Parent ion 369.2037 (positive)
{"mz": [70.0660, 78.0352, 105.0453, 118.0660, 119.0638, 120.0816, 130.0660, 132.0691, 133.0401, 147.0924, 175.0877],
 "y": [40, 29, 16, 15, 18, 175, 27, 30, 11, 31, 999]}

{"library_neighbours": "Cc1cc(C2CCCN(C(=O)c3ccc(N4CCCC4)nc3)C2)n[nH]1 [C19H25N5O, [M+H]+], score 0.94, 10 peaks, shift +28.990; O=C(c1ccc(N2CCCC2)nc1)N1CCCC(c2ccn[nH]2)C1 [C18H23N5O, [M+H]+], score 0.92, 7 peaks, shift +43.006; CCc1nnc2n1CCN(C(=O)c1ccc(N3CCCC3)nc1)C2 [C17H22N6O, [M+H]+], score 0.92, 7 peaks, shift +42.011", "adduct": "[M+H]+", "candidate_formulas": "C19H24N6O2 (+0.9 ppm), C11H25F5N6O2 (+1.4 ppm), C14H25ClN10 (+3.3 ppm), C18H31ClF2O3 (+9.4 ppm); 55 CHNOPSFCl formulas within 10 ppm", "formula": "C19H24N6O2", "precursor_ion": "C19H25N6O2+", "fragments": "175.0877 C10H11N2O+, 120.0816 C8H10N+, 70.0660 C4H8N+", "diagnostic_ions": "70.0660 = pyrrolinium (proline/pyrrolidine immonium)", "smiles": "NC(=O)c1cc(C2CCCN(C(=O)c3ccc(N4CCCC4)nc3)C2)n[nH]1", "name": "3-{1-[6-(pyrrolidin-1-yl)pyridine-3-carbonyl]piperidin-3-yl}-1H-pyrazole-5-carboxamide", "instrument": "Bruker timsTOF Pro 2", "collision_energy": "60 eV", "ccs": "185.6"}
